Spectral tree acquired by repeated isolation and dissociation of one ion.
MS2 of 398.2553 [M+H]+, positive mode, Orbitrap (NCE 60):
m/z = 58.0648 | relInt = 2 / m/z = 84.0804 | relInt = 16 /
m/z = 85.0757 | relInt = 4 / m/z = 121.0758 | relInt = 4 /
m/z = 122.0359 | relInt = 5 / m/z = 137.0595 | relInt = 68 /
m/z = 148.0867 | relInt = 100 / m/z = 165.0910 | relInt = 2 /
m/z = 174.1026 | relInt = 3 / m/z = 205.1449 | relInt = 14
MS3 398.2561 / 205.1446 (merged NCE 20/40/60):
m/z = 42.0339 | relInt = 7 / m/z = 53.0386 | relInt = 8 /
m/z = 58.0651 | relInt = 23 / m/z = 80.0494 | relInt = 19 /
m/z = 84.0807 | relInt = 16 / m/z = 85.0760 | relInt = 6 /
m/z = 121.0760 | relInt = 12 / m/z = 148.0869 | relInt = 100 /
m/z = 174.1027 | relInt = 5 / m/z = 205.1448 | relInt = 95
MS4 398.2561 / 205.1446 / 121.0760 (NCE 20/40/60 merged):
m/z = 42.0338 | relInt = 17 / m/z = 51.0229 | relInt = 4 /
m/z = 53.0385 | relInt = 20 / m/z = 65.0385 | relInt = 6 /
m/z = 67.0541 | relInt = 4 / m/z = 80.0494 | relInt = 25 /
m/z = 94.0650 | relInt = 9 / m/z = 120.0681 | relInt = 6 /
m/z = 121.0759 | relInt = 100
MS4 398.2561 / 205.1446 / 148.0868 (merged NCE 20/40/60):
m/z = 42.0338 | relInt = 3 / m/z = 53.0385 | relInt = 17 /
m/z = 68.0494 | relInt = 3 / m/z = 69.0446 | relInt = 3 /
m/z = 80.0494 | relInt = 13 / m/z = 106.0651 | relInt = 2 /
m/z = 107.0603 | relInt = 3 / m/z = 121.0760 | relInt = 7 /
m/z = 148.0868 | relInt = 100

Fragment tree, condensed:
C22H32N5O2+, minus C11H15NO2 gives C11H17N4+, minus C4H8N2 gives C7H9N2+
C22H32N5O2+, minus C11H15NO2 gives C11H17N4+, minus C3H7N gives C8H10N3+
{"formula": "C22H31N5O2", "class": "Piperazines", "smiles": "O(C)c1cc(CN2CCc3nc(N4CCN(C)CC4)ncc3C2)ccc1OCC", "name": "1-{6-[(4-ETHOXY-3-METHOXYPHENYL)METHYL]-5H,6H,7H,8H-PYRIDO[4,3-D]PYRIMIDIN-2-YL}-4-METHYLPIPERAZINE"}
